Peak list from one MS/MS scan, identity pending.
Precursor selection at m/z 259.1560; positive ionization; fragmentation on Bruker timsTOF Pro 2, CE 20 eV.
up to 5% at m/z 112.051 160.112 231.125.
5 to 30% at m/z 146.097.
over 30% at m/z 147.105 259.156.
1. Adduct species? [M+H]+
2. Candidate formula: C14H18N4O
3. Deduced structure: Cc1ccc2c(c1)CCCN2Cc1nn(C)c(=O)[nH]1
4. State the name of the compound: 1-methyl-3-[(6-methyl-1,2,3,4-tetrahydroquinolin-1-yl)methyl]-4,5-dihydro-1H-1,2,4-triazol-5-one
